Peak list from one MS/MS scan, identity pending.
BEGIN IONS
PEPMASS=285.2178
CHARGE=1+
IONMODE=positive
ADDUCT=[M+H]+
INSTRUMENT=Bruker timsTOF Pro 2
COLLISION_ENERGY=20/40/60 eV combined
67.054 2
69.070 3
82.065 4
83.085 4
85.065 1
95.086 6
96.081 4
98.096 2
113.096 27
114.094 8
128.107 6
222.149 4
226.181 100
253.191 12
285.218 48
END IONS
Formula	C15H28N2O3
Name	2-(methoxymethyl)-N-methyl-1-[2-(oxan-4-yl)ethyl]pyrrolidine-2-carboxamide
Smiles	CNC(=O)C1(COC)CCCN1CCC1CCOCC1
